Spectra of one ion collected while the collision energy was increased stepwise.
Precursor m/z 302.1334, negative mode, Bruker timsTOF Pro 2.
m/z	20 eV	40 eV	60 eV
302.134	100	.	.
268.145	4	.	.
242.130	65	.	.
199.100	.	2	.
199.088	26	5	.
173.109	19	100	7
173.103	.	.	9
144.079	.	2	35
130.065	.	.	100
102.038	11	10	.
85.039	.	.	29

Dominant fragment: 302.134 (C16H20N3OS-) at low energy, 130.065 (C9H8N-) at high energy.
Question: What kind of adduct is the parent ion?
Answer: [M-H]-
Question: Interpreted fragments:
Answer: 242.130 C14H16N3O-; 199.088 C12H11N2O-; 173.109 C11H13N2-; 144.079 C10H10N-; 130.065 C9H8N-; 102.038 C4H8NS-; 85.039 C3H5N2O-
Question: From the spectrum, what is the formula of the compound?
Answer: C16H21N3OS
Question: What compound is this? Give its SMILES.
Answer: c1ccc(C)c2c(CCNC(=O)N3CCSCC3)c[nH]c12
